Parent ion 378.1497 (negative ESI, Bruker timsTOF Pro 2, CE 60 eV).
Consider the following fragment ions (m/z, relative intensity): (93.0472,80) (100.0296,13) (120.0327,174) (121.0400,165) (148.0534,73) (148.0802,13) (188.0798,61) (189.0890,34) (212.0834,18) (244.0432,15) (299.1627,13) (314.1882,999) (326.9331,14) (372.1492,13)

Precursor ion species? [M-H]-
Elemental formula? C18H25N3O4S
Assigned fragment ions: 121.0400 C6H5N2O-, 120.0327 C6H4N2O-, 93.0472 C5H5N2-
Molecule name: 5-{[(1S,2R,4R)-6',6'-dimethylspiro[bicyclo[2.2.1]heptane-2,2'-morpholin]-4'-yl]carbonyl}pyridine-2-sulfonamide
Annotated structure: S(N)(=O)(=O)c1ccc(C(=O)N2CC(C)(C)OC3(CC4CCC3C4)C2)cn1
